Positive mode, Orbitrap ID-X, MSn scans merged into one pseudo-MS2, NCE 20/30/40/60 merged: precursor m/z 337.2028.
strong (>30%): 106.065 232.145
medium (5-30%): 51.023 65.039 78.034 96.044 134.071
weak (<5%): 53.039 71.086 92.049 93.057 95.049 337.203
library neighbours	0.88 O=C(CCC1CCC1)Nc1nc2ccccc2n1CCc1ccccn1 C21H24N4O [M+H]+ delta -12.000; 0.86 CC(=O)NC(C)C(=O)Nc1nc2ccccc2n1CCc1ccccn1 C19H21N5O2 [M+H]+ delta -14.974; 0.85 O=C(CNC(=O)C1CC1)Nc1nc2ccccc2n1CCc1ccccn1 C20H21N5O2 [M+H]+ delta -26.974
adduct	[M+H]+
formula	C20H24N4O
smiles	CCC(CC)C(=O)Nc1nc2ccccc2n1CCc1ccccn1
name	2-ethyl-N-{1-[2-(pyridin-2-yl)ethyl]-1H-1,3-benzodiazol-2-yl}butanamide
